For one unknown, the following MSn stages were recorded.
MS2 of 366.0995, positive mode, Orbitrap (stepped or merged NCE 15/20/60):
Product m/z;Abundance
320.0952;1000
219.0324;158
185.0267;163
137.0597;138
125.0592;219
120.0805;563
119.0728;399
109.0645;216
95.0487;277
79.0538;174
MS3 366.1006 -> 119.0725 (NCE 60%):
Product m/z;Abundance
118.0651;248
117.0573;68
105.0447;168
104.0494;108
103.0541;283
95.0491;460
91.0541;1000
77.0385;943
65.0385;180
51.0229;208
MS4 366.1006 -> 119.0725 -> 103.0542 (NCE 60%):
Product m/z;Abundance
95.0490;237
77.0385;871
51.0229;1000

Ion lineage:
C17H20NO6S+ -(C9H11O6S)-> C8H9N+ -(H2N)-> C8H7+
{"adduct": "[M+H]+", "formula": "C17H19NO6S", "smiles": "O=C(O)C(Cc1ccccc1)NS(=O)(=O)c1cc(OC)ccc1OC"}
